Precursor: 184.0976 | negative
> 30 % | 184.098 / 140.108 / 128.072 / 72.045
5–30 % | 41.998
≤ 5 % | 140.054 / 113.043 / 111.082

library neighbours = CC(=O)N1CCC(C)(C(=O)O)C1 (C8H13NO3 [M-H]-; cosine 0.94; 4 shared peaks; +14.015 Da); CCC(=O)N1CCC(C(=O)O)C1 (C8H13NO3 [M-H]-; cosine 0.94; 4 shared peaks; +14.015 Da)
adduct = [M-H]-
formula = C9H15NO3
fragments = 140.108 C8H14NO-, 128.072 C6H10NO2-, 72.045 C3H6NO-
rdbe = 3
smiles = CCC(=O)N1CCCC(C(=O)O)C1
instrument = Orbitrap ID-X
collision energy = merged NCE 20/30/60
